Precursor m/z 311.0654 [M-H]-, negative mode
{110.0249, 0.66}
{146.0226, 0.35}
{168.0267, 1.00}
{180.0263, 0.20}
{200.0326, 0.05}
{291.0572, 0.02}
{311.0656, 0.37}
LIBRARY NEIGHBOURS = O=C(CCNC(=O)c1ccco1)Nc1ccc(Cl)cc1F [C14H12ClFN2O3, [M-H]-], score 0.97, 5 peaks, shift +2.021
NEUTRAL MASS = 312.0722
FORMULA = C14H11F3N2O3
RDBE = 9
SMILES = O=C(CCNC(=O)c1ccco1)Nc1ccc(F)c(F)c1F
INSTRUMENT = Bruker timsTOF Pro 2
COLLISION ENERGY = 20 eV
CCS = 164.8
